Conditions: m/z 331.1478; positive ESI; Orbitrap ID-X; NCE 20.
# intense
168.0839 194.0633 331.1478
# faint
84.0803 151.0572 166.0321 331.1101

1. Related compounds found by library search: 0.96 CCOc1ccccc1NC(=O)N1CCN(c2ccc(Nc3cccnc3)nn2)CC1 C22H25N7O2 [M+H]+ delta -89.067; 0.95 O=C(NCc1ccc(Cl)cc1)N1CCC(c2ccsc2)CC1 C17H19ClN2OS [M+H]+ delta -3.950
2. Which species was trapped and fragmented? [M+H]+
3. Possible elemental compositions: C18H22N2O2S (+1.0 ppm), C10H18N8O5 (+1.5 ppm), C16H24FO4P (+2.7 ppm); 30 CHNOPSFCl formulas within 5 ppm
4. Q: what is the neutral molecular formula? C18H22N2O2S
5. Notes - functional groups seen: urea; benzene ring; piperidine; thiophene
6. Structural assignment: CCOc1ccc(NC(=O)N2CCC(c3cccs3)CC2)cc1
7. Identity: N-(4-ethoxyphenyl)-4-(thiophen-2-yl)piperidine-1-carboxamide
